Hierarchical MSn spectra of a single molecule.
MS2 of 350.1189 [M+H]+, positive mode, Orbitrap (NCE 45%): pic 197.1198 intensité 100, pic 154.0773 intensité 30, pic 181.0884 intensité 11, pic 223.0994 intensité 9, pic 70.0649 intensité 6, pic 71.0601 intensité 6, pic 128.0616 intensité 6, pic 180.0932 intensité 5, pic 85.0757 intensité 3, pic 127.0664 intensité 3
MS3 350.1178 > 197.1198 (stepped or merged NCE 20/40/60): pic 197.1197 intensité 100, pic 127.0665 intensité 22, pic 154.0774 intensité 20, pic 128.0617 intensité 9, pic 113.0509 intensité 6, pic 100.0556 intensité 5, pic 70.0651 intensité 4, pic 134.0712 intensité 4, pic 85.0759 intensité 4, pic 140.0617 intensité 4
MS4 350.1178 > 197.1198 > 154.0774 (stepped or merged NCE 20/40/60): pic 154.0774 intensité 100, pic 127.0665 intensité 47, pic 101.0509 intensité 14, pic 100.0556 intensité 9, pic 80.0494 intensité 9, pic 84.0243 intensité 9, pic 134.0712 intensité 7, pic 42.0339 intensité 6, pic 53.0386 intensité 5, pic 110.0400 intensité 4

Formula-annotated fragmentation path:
C16H18ClFN5O+ -(C7H4ClNO)-> C9H14FN4+ -(C2H5N)-> C7H9FN3+
formula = C16H17ClFN5O
name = N-(2-Chlorophenyl)-4-(5-fluoro-6-methylpyrimidin-4-yl)piperazine-1-carboxamide
smiles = Cc1ncnc(N2CCN(C(=O)Nc3ccccc3Cl)CC2)c1F
